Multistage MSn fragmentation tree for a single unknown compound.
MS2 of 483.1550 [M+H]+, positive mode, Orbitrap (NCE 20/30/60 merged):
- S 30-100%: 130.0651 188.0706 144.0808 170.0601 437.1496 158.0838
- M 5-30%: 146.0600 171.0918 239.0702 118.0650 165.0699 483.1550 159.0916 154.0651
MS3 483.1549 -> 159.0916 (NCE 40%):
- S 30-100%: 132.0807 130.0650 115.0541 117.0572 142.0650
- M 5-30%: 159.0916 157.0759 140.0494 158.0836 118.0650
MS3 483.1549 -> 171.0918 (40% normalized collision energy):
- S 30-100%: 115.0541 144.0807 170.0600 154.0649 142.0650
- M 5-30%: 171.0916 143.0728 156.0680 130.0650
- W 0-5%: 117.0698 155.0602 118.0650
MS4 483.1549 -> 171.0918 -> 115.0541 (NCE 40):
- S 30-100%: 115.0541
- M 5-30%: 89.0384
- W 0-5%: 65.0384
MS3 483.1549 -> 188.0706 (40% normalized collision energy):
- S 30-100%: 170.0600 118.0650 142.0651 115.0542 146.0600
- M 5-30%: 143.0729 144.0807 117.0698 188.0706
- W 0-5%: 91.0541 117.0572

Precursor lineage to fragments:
C28H23N2O6+ -(C18H12O6)-> C10H11N2+
C28H23N2O6+ -(C17H12O6)-> C11H11N2+ -(C2H4N2)-> C9H7+
C28H23N2O6+ -(C17H13NO4)-> C11H10NO2+
- Formula: C28H22N2O6
- Compound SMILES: O=C(COc1ccc2c(-c3ccccc3)cc(=O)oc2c1)NC(Cc1c[nH]c2ccccc12)C(=O)O
